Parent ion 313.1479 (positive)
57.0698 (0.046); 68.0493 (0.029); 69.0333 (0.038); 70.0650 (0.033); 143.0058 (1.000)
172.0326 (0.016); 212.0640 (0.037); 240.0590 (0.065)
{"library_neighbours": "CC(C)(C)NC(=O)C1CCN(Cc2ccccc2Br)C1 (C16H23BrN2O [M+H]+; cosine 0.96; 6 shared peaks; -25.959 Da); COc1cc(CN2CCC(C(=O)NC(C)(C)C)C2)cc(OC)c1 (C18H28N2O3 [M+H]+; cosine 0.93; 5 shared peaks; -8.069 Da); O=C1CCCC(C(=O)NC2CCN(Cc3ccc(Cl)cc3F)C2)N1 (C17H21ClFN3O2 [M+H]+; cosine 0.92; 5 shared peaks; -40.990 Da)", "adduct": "[M+H]+", "neutral_mass": "312.1405", "candidate_formulas": "C16H22ClFN2O (+0.5 ppm), C9H24N6O2S2 (+1.3 ppm), C19H21ClN2 (+4.2 ppm), C12H24O9 (-4.5 ppm); 16 CHNOPSFCl formulas within 5 ppm", "formula": "C16H22ClFN2O", "smiles": "CC(C)(C)NC(=O)C1CCN(Cc2c(F)cccc2Cl)C1", "name": "N-tert-butyl-1-[(2-chloro-6-fluorophenyl)methyl]pyrrolidine-3-carboxamide", "instrument": "Orbitrap ID-X", "collision_energy": "NCE 60"}
